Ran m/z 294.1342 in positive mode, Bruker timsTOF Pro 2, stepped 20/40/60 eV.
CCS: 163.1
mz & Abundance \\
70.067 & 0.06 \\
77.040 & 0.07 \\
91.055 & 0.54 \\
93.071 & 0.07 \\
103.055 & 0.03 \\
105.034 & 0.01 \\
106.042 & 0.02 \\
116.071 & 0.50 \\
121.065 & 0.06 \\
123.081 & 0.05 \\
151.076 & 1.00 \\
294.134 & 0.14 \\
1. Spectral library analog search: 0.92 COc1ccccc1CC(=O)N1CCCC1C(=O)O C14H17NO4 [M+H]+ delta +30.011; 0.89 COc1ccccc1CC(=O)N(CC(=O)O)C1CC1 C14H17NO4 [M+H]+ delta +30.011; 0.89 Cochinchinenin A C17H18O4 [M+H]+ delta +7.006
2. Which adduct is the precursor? [M+H]+
3. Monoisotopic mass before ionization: 293.1263
4. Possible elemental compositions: C15H19NO5 (+2.0 ppm), C13H21F2NO2S (+2.8 ppm), C14H20N3O2P (-8.2 ppm), C12H23NO5S (-9.5 ppm); 22 CHNOPSFCl formulas within 10 ppm
5. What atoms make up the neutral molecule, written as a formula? C15H19NO5
6. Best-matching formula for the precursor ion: C15H20NO5+
7. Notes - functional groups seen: carboxylic acid; amide; methoxy; benzene ring; pyrrolidine
8. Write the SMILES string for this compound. c1ccc(OC)c(CC(=O)N2CCCC2C(=O)O)c1OC
